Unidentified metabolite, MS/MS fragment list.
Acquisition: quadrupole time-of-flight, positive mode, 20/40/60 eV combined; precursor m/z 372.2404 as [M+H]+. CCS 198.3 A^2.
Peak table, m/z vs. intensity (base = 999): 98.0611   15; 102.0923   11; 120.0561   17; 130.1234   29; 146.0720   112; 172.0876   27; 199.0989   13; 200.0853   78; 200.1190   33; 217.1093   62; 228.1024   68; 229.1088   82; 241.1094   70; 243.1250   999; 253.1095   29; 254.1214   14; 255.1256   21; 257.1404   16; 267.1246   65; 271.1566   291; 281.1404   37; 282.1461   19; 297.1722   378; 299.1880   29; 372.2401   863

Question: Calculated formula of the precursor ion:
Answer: C20H30N5O2+
Question: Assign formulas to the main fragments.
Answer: 297.1722 C17H21N4O+, 271.1566 C15H19N4O+, 267.1246 C15H15N4O+, 243.1250 C13H15N4O+, 241.1094 C13H13N4O+, 229.1088 C12H13N4O+, 217.1093 C11H13N4O+, 146.0720 C8H8N3+
Question: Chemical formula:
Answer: C20H29N5O2
Question: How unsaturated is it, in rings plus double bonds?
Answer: 9
Question: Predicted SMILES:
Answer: CCc1cc(=O)[nH]c(-c2ccc(N3CCN(CCOC)C(CC)C3)nc2)n1
